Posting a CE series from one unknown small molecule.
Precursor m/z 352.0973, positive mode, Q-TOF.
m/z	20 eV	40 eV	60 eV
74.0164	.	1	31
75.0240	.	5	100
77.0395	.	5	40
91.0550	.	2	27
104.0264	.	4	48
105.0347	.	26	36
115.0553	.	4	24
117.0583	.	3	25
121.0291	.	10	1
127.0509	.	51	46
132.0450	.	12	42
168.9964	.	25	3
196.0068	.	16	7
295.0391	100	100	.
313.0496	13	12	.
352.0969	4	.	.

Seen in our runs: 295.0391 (C12H11N2O5S+) tops the low-energy scan, 75.0240 (C6H3+) tops the high-energy scan.
{"adduct": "[M+H]+", "fragments": "295.0391 C12H11N2O5S+; 196.0068 C8H6NO3S+; 168.9964 C7H5O3S+; 132.0450 C8H6NO+; 127.0509 C5H7N2O2+; 117.0583 C8H7N+; 105.0347 C7H5O+; 77.0395 C6H5+", "formula": "C15H17N3O5S", "smiles": "CN1C(=O)CC(NS(=O)(=O)c2cccc(C(=O)NC3CC3)c2)C1=O"}
